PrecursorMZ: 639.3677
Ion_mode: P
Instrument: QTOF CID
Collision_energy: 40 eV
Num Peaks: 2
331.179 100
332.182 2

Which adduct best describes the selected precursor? [2M+Na]+. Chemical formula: C17H25FN2O2.
